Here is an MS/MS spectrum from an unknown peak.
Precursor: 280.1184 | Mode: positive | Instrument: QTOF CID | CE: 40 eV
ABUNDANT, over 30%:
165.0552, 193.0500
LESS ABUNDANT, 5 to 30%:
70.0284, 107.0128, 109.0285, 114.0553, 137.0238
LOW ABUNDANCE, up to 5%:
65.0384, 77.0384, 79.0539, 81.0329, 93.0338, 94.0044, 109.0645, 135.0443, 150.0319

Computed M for [M+H]+: 280.1184 - 1.0073 = 279.1111
Mass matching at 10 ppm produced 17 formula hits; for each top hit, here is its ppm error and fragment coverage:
C14H17NO5 +1.6 ppm, 100%
C12H19F2NO2S +2.4 ppm, 93%
C9H18ClN5O3 +4.7 ppm, 58%
C8H18N5O4P +5.3 ppm, 82%
Formula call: C14H17NO5 | +1.6 ppm | RDBE 7
Going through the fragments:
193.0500 C10H9O4+, loss of morpholine (C4H9NO)
165.0552 C9H9O3+, loss of C5H9NO2
137.0238 C7H5O3+, loss of C7H13NO2
114.0553 C5H8NO2+, loss of C9H10O3
109.0285 C6H5O2+, loss of C8H13NO3
107.0128 C6H3O2+, loss of C8H15NO3
70.0284 C3H4NO+, loss of C11H14O4
Here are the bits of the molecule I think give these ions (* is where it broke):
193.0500 *C(=O)c1cc(OC)c2c(c1)OCCO2
165.0552 *c1cc(OC)c2c(c1)OCCO2
114.0553 *C(=O)N1CCOCC1
Answer: 4-(8-methoxy-2,3-dihydro-1,4-benzodioxine-6-carbonyl)morpholine; C14H17NO5; COc1cc(C(=O)N2CCOCC2)cc2c1OCCO2
